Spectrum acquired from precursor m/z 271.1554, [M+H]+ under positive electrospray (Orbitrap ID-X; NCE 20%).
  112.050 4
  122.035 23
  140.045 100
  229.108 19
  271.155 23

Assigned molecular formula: C15H18N4O. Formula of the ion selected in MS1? C15H19N4O+. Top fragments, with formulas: 229.108 C12H13N4O+, 122.035 C5H4N3O+. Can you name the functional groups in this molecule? amide; benzene ring. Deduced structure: c1ccc(C)c(NC(=O)c2cnc(N)cn2)c1C(C)C.
